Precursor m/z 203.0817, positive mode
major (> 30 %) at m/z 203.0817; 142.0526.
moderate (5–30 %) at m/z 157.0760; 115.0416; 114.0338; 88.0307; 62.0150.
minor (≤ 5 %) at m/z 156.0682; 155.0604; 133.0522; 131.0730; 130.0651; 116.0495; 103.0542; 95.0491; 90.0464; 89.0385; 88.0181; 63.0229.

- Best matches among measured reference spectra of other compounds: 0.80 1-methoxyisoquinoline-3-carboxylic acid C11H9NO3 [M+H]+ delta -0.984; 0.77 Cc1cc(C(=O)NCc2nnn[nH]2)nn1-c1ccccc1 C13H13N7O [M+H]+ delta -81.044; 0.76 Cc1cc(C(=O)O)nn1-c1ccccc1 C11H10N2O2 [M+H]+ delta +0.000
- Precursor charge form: [M+H]+
- Which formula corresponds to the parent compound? C11H10N2O2
- Can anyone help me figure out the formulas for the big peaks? 157.0760 C10H9N2+, 142.0526 C9H6N2+
- 2D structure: Cn1cc(-c2ccccc2)nc1C(=O)O
- Instrument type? Orbitrap ID-X, MSn scans merged into one pseudo-MS2
- Collision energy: merged NCE 20/40/45/60
